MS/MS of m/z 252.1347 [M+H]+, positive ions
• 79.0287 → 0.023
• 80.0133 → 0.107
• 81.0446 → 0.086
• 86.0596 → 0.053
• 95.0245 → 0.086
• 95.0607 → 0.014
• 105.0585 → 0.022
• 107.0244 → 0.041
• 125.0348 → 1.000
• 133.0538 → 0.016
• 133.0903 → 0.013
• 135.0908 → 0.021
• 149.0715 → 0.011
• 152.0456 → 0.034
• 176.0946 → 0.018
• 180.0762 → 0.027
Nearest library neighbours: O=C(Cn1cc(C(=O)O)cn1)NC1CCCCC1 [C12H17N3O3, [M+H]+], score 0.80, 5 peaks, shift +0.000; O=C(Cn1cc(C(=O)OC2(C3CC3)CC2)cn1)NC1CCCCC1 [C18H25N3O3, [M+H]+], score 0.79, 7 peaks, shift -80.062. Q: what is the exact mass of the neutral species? 251.1270. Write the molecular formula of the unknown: C12H17N3O3. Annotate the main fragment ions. 152.0456 C6H6N3O2+, 125.0348 C5H5N2O2+, 107.0244 C5H3N2O+, 95.0245 C4H3N2O+, 86.0596 C4H8NO+, 81.0446 C4H5N2+, 80.0133 C4H2NO+. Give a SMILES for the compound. CCN(CC1CC1)C(=O)Cn1cc(C(=O)O)cn1. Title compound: 1-{[(cyclopropylmethyl)(ethyl)carbamoyl]methyl}-1H-pyrazole-4-carboxylic acid. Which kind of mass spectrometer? Bruker timsTOF Pro 2. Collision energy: 40 eV. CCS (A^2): 159.2.
